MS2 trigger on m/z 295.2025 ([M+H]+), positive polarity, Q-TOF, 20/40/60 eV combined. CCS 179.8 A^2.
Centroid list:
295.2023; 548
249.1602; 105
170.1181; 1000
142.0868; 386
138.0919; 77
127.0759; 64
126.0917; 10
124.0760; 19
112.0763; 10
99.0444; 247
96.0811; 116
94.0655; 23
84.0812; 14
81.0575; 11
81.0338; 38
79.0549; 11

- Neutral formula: C16H26N2O3
- Deduced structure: C1CC(C(=O)OCC)CCN1Cc1ncc(C(C)(C)C)o1
- State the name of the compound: ethyl 1-[(5-tert-butyl-1,3-oxazol-2-yl)methyl]piperidine-4-carboxylate
